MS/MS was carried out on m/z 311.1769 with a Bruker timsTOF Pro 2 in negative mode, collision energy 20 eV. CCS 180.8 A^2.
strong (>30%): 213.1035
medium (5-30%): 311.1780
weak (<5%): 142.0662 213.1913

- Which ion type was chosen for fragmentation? [M-H]-
- Which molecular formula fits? C19H24N2O2
- Peak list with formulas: 213.1035 C13H13N2O-
- What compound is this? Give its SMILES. c1ccc2cccc(NC(=O)CN(C)C(=O)CC(C)(C)C)c2c1
